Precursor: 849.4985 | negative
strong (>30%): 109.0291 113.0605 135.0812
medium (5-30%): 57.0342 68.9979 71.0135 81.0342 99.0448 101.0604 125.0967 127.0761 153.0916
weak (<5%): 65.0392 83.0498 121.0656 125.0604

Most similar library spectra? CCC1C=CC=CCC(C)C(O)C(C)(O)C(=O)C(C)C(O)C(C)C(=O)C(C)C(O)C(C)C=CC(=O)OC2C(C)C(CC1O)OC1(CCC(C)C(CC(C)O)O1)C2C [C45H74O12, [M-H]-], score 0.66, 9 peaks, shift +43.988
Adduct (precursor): [M+HCOO]-
Monoisotopic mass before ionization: 804.5024
Identify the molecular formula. C45H72O12
Top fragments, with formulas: 153.0916 C9H13O2-; 135.0812 C9H11O-; 113.0605 C6H9O2-; 109.0291 C6H5O2-; 99.0448 C5H7O2-; 81.0342 C5H5O-; 71.0135 C3H3O2-; 57.0342 C3H5O-
Sum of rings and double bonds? 10
Molecule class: Phenylpropanoids and polyketides > Macrolides and analogues
NP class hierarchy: Polyketides; Macrolides; Oligomycins
2D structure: CCC1C=CC=CCC(C)C(O)C(C)(O)C(=O)C(C)C(O)C(C)C(=O)C(C)C(O)C(C)C=CC(=O)OC2C(C)C(CC1)OC1(OC(CC(C)O)C(C)CC1=O)C2C
Assigned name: Oligomycin B
Producer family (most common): Streptomycetaceae
Instrument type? Orbitrap ID-X
CE: NCE 60
